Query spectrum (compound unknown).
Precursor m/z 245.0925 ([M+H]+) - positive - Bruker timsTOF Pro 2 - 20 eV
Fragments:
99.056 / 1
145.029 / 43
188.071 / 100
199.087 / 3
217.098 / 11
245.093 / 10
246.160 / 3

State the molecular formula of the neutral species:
C13H12N2O3
Suggested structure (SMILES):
O=C1CN(C(=O)c2coc3ccccc23)CCN1
